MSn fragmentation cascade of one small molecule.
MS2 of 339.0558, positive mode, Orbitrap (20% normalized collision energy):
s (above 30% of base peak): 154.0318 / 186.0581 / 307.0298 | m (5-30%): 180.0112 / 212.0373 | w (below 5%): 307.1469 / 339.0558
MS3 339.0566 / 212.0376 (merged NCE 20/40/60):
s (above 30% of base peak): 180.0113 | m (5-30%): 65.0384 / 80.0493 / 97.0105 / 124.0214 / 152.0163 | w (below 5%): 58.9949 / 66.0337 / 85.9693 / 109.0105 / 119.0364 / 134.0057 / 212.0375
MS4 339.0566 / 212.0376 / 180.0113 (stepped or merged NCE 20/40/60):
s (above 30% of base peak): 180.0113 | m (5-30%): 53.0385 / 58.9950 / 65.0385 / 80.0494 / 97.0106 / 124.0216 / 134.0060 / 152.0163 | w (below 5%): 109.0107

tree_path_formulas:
C15H16ClN2O3S+, minus C6H6ClN gives C9H10NO3S+, minus CH4O gives C8H6NO2S+
adduct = [M+H]+
formula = C15H15ClN2O3S
smiles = COC(=O)c1c(NC(=O)Nc2cccc(Cl)c2)sc(C)c1C
